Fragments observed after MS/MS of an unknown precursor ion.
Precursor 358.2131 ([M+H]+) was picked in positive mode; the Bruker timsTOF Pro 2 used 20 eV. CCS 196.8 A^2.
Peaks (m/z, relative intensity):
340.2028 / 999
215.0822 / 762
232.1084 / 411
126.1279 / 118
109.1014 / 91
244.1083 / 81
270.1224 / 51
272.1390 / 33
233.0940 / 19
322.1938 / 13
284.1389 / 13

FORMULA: C20H27N3O3
GROUPS: amide; alcohol; methoxy; benzene ring; imidazole
SMILES: COc1cccc(-c2nc(C(=O)NCC3(C(O)C(C)C)CC3)c(C)[nH]2)c1
